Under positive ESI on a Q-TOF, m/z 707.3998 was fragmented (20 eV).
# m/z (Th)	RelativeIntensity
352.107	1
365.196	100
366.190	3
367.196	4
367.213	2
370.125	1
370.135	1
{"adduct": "[2M+Na]+", "neutral_mass": "342.2056", "formula": "C19H26N4O2"}
